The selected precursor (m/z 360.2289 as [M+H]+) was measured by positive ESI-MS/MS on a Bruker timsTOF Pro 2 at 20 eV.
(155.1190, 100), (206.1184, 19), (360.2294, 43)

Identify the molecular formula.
C20H29N3O3
Double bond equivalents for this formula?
8
Does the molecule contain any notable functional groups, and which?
carboxylic acid; tertiary amine; urea; benzene ring; piperidine; pyrrolidine
Identify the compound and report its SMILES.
CN1CCCC1CCNC(=O)N1CCC(c2ccccc2C(=O)O)CC1
